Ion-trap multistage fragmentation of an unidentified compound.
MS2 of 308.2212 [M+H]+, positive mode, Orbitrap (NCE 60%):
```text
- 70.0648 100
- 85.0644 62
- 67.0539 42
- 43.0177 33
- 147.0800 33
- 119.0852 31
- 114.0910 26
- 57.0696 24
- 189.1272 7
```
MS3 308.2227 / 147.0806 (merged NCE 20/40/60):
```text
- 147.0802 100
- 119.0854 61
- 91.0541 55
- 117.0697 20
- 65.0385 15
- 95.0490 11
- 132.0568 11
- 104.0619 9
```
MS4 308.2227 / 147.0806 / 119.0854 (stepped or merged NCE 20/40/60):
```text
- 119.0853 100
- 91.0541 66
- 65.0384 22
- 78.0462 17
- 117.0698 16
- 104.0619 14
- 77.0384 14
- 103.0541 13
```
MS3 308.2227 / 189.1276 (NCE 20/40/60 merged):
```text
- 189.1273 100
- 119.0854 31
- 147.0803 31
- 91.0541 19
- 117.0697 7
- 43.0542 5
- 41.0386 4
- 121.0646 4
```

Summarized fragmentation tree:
C18H30NO3+, minus C8H19NO2 gives C10H11O+, minus CO gives C9H11+
C18H30NO3+, minus C5H13NO2 gives C13H17O+
FORMULA: C18H29NO3
SMILES: c1c(C)ccc(C(C)C)c1OCC(O)CNCC1CCCO1
